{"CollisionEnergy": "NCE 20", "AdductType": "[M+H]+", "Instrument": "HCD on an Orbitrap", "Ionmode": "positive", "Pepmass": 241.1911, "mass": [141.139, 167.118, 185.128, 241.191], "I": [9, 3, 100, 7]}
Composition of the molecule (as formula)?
C13H24N2O2
Interpreted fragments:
185.128 C9H17N2O2+, 167.118 C9H15N2O+, 141.139 C8H17N2+
Which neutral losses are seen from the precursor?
C4H8 (butene) to 185.128, C5H8O2 (a Boc group, as isobutene + CO2) to 141.139
Sum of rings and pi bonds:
3
Propose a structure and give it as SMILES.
CC(C)(C)OC(=O)N1CCC2NCCCC2C1
